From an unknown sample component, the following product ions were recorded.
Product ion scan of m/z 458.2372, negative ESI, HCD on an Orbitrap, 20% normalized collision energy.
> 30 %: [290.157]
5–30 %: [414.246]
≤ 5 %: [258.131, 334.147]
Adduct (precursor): [M-H]-. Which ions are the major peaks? 414.246 C25H36NO2S-; 290.157 C17H24NOS-. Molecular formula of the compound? C26H37NO4S. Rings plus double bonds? 9. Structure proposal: COC1CCC(N(C(=O)C2CCC(C)CC2)c2cc(C3=CCCCC3)sc2C(=O)O)CC1.
